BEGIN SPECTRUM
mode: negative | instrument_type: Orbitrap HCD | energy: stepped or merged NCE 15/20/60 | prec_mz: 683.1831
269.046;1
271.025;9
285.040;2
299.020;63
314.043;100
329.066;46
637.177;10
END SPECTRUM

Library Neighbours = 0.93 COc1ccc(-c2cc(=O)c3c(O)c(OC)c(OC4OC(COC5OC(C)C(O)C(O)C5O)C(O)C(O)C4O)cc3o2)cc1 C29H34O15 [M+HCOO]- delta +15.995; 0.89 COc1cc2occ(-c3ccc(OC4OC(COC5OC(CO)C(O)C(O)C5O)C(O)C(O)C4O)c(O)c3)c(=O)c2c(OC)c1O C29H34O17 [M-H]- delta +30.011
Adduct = [M+HCOO]-
Neutral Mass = 638.1847
Formula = C29H34O16
Fragments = 637.177 C29H33O16-; 329.066 C17H13O7-; 314.043 C16H10O7-; 299.020 C15H7O7-; 271.025 C14H7O6-
Rdbe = 13
Smiles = COc1cc(O)c2c(=O)c(OC3OC(COC4OC(C)C(O)C(O)C4O)C(O)C(O)C3O)c(-c3ccc(OC)c(O)c3)oc2c1
Name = Ombuoside
Main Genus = Gynostemma
